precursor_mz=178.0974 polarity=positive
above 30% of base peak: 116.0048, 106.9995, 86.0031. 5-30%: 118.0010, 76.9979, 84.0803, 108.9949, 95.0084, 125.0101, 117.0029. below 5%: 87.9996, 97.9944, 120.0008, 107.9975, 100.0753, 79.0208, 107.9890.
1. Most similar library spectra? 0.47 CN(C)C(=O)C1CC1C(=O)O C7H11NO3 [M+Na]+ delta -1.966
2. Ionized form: [M+H-H2O]+
3. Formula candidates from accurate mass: C9H13N3O2 (-0.5 ppm)
4. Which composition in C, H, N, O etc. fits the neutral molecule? C9H13N3O2
5. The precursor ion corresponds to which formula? C9H12N3O+
6. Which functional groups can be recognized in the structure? carboxylic acid, tertiary amine, pyrrolidine, pyrazole
7. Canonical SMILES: CN1CCCC1c1cc(C(=O)O)n[nH]1
8. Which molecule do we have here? 5-(1-methylpyrrolidin-2-yl)-1H-pyrazole-3-carboxylic acid
9. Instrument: Orbitrap ID-X
10. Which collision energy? NCE 30
